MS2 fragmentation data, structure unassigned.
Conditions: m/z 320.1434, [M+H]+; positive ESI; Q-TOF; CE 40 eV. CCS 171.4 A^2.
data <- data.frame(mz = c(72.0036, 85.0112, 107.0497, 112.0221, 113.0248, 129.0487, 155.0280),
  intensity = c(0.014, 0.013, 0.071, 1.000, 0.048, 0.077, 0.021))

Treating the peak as [M+H]+ leaves a neutral of 320.1434 - 1.0073 = 319.1361 Da.
formula_candidates=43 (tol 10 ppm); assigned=C16H21N3O2S; error=+2.1 ppm; rdbe=8
Fragment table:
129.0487 C5H9N2S+, loss of C11H13NO2
112.0221 C5H6NS+, loss of C11H16N2O2
107.0497 C7H7O+, loss of C9H15N3OS; hydroxybenzyl
Each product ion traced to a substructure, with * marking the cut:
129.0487 *NCc1nc(C)cs1
112.0221 *Cc1nc(C)cs1
107.0497 *Cc1ccc(O)cc1
Candidate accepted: Cc1csc(CNC(=O)NC(C)CCc2ccc(O)cc2)n1, C16H21N3O2S.
